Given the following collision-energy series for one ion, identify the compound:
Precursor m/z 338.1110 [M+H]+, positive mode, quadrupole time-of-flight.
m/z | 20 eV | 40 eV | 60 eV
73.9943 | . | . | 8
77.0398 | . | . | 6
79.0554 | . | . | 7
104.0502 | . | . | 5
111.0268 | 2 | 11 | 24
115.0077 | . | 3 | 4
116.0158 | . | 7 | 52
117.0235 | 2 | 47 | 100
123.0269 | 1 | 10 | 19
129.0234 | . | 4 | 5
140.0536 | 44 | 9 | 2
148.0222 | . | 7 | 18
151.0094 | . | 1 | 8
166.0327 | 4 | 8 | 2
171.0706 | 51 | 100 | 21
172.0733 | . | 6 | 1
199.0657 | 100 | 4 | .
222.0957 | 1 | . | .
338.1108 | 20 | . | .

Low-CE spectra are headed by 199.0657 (C7H11N4OS+); high-CE spectra are headed by 117.0235 (C2H5N4S+).
Formula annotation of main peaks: 199.0657 C7H11N4OS+, 171.0706 C6H11N4S+, 148.0222 C8H6NS+, 140.0536 C7H10NS+, 123.0269 C7H7S+, 117.0235 C2H5N4S+, 111.0268 C6H7S+. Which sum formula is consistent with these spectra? C14H19N5OS2. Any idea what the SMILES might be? CC(C)C(Sc1nnc(N)[nH]1)C(=O)N1CCc2sccc2C1. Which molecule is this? 2-[(5-amino-4H-1,2,4-triazol-3-yl)sulfanyl]-3-methyl-1-{4H,5H,6H,7H-thieno[3,2-c]pyridin-5-yl}butan-1-one.
